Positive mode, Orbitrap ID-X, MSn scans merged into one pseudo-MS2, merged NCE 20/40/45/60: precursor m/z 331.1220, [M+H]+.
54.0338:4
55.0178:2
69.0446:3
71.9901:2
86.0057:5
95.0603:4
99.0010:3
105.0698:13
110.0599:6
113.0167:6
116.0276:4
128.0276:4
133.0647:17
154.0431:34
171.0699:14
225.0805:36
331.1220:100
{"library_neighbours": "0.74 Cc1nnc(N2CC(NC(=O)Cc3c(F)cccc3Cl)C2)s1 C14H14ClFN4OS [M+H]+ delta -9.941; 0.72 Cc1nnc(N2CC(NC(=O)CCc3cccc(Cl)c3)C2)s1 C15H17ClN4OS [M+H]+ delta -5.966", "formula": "C16H18N4O2S", "fragments": "225.0805 C9H13N4OS+, 171.0699 C6H11N4S+, 154.0431 C6H8N3S+, 133.0647 C9H9O+, 105.0698 C8H9+", "smiles": "c1ccc2c(c1)OC(C(=O)NC1CN(c3nnc(C)s3)C1)CC2"}
